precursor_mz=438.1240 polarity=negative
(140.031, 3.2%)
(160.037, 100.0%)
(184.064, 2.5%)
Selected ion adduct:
[M+Cl]-
Neutral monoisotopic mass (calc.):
403.1541
Empirical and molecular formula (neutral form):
C18H24F3N3O2S
Degree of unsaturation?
7
Which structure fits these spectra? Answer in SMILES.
O=C(NCC1(N2CCOCC2)CCSCC1)Nc1ccccc1C(F)(F)F
Which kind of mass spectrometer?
Orbitrap ID-X
Collision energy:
NCE 60%
